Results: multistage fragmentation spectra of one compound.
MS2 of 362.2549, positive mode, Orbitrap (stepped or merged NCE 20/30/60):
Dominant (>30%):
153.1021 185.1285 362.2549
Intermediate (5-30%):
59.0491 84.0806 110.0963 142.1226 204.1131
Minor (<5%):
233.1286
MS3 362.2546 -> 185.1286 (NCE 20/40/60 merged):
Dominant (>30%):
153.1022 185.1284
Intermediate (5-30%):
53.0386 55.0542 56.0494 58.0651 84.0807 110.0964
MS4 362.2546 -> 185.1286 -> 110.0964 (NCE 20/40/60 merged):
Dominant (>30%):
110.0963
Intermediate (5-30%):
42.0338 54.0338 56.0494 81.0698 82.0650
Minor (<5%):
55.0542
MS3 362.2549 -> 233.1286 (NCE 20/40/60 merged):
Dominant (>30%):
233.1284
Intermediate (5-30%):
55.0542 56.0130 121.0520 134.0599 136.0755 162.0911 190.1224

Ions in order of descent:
C19H32N5O2+ -(C10H15N3)-> C9H17N2O2+ -(C2H5NO2)-> C7H12N+
adduct	[M+H]+
formula	C19H31N5O2
smiles	COCCN1CCC(NC(=O)N2CCc3cnc(C(C)C)nc3C2)CC1
